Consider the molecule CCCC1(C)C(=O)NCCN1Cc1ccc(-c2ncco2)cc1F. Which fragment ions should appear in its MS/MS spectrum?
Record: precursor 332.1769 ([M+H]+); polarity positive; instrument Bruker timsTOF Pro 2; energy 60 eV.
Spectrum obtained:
big peaks | 101.0391; 148.0560
mid-size peaks | 75.0235; 121.0453; 128.0497; 129.0459; 176.0509
small peaks | 146.0402
Collision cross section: 180.0
